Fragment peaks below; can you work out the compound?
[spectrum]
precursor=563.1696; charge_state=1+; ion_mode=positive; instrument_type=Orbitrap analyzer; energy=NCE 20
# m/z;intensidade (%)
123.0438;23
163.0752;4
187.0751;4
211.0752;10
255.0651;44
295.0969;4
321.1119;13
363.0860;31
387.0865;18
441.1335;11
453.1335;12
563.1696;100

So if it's [M+H]+, the molecule itself is 563.1696 - 1.0073 = 562.1623 Da.
At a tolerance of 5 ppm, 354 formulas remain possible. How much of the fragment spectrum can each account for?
C32H28F2O5S -0.4 ppm, 100%
C28H19FN10O3 -0.4 ppm, 100%
C34H26O8 -0.8 ppm, 100%
Result: C34H26O8 (-0.8 ppm, RDBE 22). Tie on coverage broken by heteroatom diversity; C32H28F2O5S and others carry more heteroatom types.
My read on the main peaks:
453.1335 C28H21O6+, loss of C6H6O2
441.1335 C27H21O6+, loss of C7H6O2
387.0865 C23H15O6+, loss of C11H12O2
363.0860 C21H15O6+, loss of C13H12O2
321.1119 C20H17O4+, loss of C14H10O4
255.0651 C15H11O4+, loss of C19H16O4
123.0438 C7H7O2+, loss of C27H20O6
Substructure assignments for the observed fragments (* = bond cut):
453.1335 *C12Oc3cc(O)ccc3C3CC(C)=CC(c4c(O)cc(-c5cc6ccc(O)cc6o5)cc4O1)C32
441.1335 *C1=CC2c3c(O)cc(-c4cc5ccc(O)cc5o4)cc3OC3(*)Oc4cc(O)ccc4C(C1)C23
Structural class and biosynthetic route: Shikimates and Phenylpropanoids / Isoflavonoids / 2-arylbenzofurans
Pretty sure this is Albanol A, C34H26O8, SMILES CC1=CC2c3c(O)cc(-c4cc5ccc(O)cc5o4)cc3OC3(c4ccc(O)cc4O)Oc4cc(O)ccc4C(C1)C23.
Because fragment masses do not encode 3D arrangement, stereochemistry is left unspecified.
